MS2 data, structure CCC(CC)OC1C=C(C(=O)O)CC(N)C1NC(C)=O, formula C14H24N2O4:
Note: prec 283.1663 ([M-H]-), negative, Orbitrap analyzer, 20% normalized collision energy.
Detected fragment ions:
- tall (over 30%): 195.0771 [C9H11N2O3-], 151.0873 [C8H11N2O-], 136.0401 [C7H6NO2-], 224.1289 [C12H18NO3-], 207.1023 [C12H15O3-], 58.0294 [C2H4NO-]
- medium (5 to 30%): 92.0502 [C6H6N-], 178.0506 [C9H8NO3-], 283.1662 [C14H23N2O4-], 134.0608 [C8H8NO-], 149.0716 [C8H9N2O-], 137.0241 [C7H5O3-], 110.0608 [C6H8NO-], 93.0342 [C6H5O-]
- short (up to 5%): 41.9982 [CNO-], 66.0346 [C4H4N-]
